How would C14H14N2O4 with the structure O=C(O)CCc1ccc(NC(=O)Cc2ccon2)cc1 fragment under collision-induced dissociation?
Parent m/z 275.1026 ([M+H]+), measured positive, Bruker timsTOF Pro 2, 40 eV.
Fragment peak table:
- tall: 82.0287 [C4H4NO+],106.0653 [C7H8N+],166.0865 [C9H12NO2+]
- medium: 103.0542 [C8H7+],107.0496
- short: 77.0388 [C6H5+],79.0538 [C6H7+],110.0242 [C5H4NO2+],120.0821 [C8H10N+],130.0654 [C9H8N+],169.0777 [C11H9N2+],257.0916 [C14H13N2O3+]
Ion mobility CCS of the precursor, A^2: 164.2
